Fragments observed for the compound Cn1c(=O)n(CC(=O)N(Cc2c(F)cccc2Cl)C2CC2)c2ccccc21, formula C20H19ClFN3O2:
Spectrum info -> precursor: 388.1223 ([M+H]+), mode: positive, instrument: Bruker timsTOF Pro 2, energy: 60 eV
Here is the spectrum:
30-100% at m/z 161.0718 133.0768.
5-30% at m/z 143.0068 [C7H5ClF+] 92.0506.
0-5% at m/z 118.0534.
Collision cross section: 183.9
